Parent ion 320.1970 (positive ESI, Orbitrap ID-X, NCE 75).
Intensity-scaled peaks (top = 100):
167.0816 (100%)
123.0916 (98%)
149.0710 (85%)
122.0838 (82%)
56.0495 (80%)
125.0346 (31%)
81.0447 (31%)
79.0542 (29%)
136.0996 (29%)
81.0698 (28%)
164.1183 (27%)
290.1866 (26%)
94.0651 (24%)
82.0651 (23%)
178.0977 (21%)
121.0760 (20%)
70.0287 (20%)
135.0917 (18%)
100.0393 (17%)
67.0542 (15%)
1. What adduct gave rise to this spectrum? [M+H]+
2. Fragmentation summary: 149.0710 C8H9N2O+; 123.0916 C7H11N2+; 122.0838 C7H10N2+
3. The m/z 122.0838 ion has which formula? C7H10N2+
4. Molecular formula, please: C17H25N3O3
5. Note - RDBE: 7
6. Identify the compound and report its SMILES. O=C(c1cnc2n1CCCC2)N1CCOC2(CCOCC2)CC1
